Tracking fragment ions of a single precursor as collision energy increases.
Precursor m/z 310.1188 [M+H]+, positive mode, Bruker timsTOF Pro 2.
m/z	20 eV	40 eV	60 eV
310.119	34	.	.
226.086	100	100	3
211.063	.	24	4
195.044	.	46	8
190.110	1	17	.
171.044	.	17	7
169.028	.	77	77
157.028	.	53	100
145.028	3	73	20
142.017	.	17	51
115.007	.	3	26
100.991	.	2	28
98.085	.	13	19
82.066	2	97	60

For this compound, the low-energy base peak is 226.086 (C9H13ClN5+) and the high-energy base peak is 157.028 (C5H6ClN4+).
{"fragments": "226.086 C9H13ClN5+, 195.044 C8H8ClN4+, 190.110 C9H12N5+, 171.044 C6H8ClN4+, 169.028 C6H6ClN4+, 157.028 C5H6ClN4+, 145.028 C4H6ClN4+, 142.017 C5H5ClN3+", "formula": "C12H16ClN7O", "smiles": "c1nc(N)c(Cl)c(N2CCN(C)C(c3nc(C)no3)C2)n1", "name": "5-chloro-6-[4-methyl-3-(3-methyl-1,2,4-oxadiazol-5-yl)piperazin-1-yl]pyrimidin-4-amine"}
